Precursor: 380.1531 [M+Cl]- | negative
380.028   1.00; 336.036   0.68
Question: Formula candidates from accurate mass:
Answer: C22H23N3O (-1.2 ppm), C19H24FN3O2 (-4.5 ppm), C10H26F2N7O2P (-4.8 ppm); 17 CHNOPSFCl formulas within 5 ppm
Question: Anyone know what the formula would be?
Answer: C22H23N3O
Question: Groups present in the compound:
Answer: amide, benzene ring, pyridine
Question: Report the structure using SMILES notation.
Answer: Cc1ccccc1Cn1cc(-c2ccncc2)cc1C(=O)NCC1CC1
Question: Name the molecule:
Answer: N-(CYCLOPROPYLMETHYL)-1-[(2-METHYLPHENYL)METHYL]-4-(PYRIDIN-4-YL)-1H-PYRROLE-2-CARBOXAMIDE
Question: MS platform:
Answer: Orbitrap ID-X
Question: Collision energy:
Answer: 20% (normalized)
